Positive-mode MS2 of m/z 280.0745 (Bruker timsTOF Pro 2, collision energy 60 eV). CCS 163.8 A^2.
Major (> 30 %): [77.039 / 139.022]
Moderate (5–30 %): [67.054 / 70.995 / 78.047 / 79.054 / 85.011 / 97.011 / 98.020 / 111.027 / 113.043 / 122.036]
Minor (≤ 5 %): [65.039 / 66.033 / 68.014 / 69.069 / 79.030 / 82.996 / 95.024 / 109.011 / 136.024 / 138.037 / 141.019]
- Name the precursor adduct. [M+H]+
- Neutral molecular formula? C12H13N3O3S
- Groups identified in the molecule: carboxylic acid; amide; thiophene; pyrazole
- Any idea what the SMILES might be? Cc1cc(C)c(C(=O)Nc2ccn(CC(=O)O)n2)s1
